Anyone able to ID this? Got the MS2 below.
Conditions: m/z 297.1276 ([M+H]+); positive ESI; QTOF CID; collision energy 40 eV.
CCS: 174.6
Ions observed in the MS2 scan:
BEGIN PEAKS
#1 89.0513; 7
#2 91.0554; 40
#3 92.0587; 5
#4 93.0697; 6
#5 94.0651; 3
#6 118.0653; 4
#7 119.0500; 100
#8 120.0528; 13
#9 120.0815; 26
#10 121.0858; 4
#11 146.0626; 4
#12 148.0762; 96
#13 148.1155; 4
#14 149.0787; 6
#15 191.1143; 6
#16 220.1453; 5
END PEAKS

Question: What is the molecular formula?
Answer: C14H20N2O3S
Question: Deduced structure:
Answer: CNC(=O)c1cccc(CN2CCCS(=O)(=O)CC2)c1
